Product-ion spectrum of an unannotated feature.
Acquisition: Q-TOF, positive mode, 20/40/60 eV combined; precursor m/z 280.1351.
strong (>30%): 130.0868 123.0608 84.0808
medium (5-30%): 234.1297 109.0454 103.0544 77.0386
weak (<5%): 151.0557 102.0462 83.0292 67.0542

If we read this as [M+H]+, the neutral should be 280.1351 - 1.0073 = 279.1278 Da.
10 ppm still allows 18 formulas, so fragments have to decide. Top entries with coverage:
C8H18FN7OS +0.2 ppm, 86%
C15H18FNO3 +2.7 ppm, 100%
C9H19FN5O2P +6.4 ppm, 89%
C8H15F2N7O2 +8.2 ppm, 90%
C15H18FNO3 is favoured by the fragmentation data (+2.7 ppm; RDBE 7).
Assigned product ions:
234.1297 C14H17FNO+, loss of formic acid (or H2O + CO) (CH2O2)
130.0868 C6H12NO2+, loss of C9H7FO
123.0608 C8H8F+, loss of C7H11NO3
109.0454 C7H6F+, loss of C8H13NO3; fluorobenzyl
103.0544 C8H7+, loss of C7H12FNO3
84.0808 C5H10N+, loss of C10H9FO3
77.0386 C6H5+, loss of C9H14FNO3; phenyl
Fragment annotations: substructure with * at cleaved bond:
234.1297 *C1(NC(=O)CCc2ccccc2F)CCCC1
130.0868 *NC1(C(=O)O)CCCC1
123.0608 *CCc1ccccc1F
109.0454 *Cc1ccccc1F
On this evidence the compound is 1-[3-(2-fluorophenyl)propanamido]cyclopentane-1-carboxylic acid (C15H18FNO3), SMILES N(C(=O)CCc1ccccc1F)C1(C(=O)O)CCCC1.
